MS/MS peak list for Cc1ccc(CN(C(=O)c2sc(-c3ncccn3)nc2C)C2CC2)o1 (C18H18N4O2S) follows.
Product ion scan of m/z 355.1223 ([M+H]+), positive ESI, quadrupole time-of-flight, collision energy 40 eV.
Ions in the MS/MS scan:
strong (>30%): 176.0281 [C8H6N3S+] 177.0356 178.0434 [C8H8N3S+] 191.0515 204.0231 [C9H6N3OS+] 205.0673 261.0810 [C12H13N4OS+]
medium (5-30%): 70.9947 95.0492 [C6H7O+] 106.0404 204.0597 245.0498 [C11H9N4OS+]
CCS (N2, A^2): 183.6
